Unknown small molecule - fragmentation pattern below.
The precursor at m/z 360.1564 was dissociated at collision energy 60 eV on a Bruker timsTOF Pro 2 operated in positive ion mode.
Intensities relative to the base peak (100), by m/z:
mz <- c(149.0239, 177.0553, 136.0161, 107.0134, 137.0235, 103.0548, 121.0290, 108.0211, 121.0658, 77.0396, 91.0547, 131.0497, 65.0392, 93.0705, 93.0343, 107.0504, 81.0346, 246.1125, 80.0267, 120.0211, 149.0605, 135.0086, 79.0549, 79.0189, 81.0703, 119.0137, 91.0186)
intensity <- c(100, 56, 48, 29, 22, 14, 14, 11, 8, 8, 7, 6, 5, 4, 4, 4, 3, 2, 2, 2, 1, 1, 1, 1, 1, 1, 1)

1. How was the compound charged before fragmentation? [M+H]+
2. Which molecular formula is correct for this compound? C18H21N3O5
3. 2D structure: Cn1cc(OC2COCC2NC(=O)c2cccc3c2OCCCO3)cn1
